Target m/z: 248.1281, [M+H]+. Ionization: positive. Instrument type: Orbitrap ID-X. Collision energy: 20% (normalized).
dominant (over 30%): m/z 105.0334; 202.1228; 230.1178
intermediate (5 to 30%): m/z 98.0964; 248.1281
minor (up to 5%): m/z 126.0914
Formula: C14H17NO3
Diagnostic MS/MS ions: 105.0334 = benzoyl
SMILES: CC1(C(=O)O)CCCN(C(=O)c2ccccc2)C1
Name: 1-benzoyl-3-methylpiperidine-3-carboxylic acid
